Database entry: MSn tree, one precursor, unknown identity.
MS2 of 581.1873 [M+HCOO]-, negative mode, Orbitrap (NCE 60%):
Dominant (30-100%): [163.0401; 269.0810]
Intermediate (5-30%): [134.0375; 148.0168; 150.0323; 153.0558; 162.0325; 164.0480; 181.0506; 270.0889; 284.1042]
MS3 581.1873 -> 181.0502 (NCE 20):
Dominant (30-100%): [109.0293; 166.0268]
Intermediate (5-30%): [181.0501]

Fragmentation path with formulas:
C27H33O14- -(C18H24O10)-> C9H9O4-
- Neutral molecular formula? C26H32O12
- Annotation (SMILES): COc1cc(C2OCC3C(c4ccc(OC5OC(CO)C(O)C(O)C5O)c(OC)c4)OCC23O)ccc1O
- So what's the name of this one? 8-Hydroxypinoresinol 4'-glucoside
